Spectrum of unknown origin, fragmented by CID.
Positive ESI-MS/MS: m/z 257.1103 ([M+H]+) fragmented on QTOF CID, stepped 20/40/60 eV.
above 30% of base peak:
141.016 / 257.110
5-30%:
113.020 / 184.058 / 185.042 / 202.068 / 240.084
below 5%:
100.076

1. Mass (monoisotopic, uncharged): 256.1023
2. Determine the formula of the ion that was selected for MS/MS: C12H15F2N2O2+
3. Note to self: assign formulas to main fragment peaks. 240.084 C12H12F2NO2+; 141.016 C7H3F2O+; 113.020 C6H3F2+
4. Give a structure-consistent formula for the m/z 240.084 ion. C12H12F2NO2+
5. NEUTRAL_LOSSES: H3N (ammonia) to 240.084
6. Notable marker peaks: 100.076 = methylene-morpholinium
7. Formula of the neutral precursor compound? C12H14F2N2O2
8. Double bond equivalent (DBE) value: 6
9. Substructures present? amide, primary amine, benzene ring, morpholine, aryl fluoride
10. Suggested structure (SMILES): NCC1CN(C(=O)c2c(F)cccc2F)CCO1
